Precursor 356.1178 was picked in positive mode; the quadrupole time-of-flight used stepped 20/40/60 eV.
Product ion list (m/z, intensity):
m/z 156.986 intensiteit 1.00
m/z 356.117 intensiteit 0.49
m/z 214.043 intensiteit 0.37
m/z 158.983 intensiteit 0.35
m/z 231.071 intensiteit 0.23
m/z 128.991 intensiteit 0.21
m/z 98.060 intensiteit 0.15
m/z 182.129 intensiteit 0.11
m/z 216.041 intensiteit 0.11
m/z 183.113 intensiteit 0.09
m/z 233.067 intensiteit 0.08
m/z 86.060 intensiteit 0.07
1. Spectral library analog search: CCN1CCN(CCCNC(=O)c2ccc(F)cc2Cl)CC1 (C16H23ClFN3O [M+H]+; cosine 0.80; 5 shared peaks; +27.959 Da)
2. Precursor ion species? [M+H]+
3. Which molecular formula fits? C16H19ClFN3O3
4. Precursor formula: C16H20ClFN3O3+
5. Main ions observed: 231.071 C10H13ClFN2O+; 214.043 C10H10ClFNO+; 156.986 C7H3ClFO+
6. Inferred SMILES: CC(CNC(=O)C1CCCC(=O)N1)NC(=O)c1ccc(F)cc1Cl
